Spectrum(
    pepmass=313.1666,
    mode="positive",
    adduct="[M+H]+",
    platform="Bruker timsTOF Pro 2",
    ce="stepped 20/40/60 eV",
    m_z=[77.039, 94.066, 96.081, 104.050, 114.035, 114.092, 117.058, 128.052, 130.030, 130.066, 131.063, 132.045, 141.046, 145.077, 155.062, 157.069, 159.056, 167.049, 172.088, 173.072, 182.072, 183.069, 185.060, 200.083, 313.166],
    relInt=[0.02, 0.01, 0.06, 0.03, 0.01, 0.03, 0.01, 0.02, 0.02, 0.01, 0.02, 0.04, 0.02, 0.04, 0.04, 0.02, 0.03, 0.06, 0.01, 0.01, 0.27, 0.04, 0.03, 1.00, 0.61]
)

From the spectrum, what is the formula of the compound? C17H20N4O2. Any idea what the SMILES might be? C(=O)(Nc1cn(C)nc1-c1ccccc1)N1CC(O)C2(CC2)C1.
